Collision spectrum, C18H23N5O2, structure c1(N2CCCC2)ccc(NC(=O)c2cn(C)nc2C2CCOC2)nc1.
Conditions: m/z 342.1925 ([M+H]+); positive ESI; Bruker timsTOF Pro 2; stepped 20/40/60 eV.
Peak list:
low abundance (≤ 5 %):
106.0658 [C7H8N+]
less abundant (5–30 %):
123.0926 [C7H11N2+] / 92.0502 [C6H6N+] / 324.1814 [C18H22N5O+] / 123.0562 [C6H7N2O+] / 95.0610 [C5H7N2+] / 147.0925 [C9H11N2+] / 118.0534 [C7H6N2+]
abundant (> 30 %):
342.1929 [C18H24N5O2+] / 133.0769 [C8H9N2+] / 179.0823 [C9H11N2O2+] / 151.0874 [C8H11N2O+]
Collision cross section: 183.4
